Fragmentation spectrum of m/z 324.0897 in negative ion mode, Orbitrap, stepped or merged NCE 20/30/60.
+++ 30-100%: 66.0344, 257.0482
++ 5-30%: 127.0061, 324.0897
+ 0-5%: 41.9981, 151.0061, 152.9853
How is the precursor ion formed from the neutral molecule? [M-H]-
Monoisotopic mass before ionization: 325.0982
Precursor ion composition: C18H15ClN3O-
Annotate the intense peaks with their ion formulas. 257.0482 C14H10ClN2O-, 127.0061 C5H4ClN2-, 66.0344 C4H4N-
How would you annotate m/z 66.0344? C4H4N-
Which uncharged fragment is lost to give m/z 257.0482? C4H5N
Informative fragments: 41.9981 = cyanate
Elemental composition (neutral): C18H16ClN3O
Rings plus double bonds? 12
What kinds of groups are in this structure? amide, benzene ring, pyridine, aryl chloride
Report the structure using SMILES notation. O=C(Nc1ccc(Cl)cn1)C(Cc1ccccc1)n1cccc1
